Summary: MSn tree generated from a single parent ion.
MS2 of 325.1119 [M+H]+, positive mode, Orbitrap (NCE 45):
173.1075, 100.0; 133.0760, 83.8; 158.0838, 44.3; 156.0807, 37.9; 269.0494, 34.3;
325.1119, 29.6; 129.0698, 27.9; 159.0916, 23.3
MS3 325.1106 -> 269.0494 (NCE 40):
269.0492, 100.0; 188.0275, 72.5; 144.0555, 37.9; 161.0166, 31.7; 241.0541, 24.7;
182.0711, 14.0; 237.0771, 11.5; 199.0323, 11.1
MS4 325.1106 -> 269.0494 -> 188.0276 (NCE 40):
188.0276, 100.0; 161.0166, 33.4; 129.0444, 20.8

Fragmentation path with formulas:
C17H17N4OS+ -(C4H8)-> C13H9N4OS+
MolecularFormula: C17H16N4OS
Which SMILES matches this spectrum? CC(C)(C)c1ccc(-c2nn3c(-c4ccco4)nnc3s2)cc1
Name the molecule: 6-(4-tert-butylphenyl)-3-(2-furyl)[1,2,4]triazolo[3,4-b][1,3,4]thiadiazole
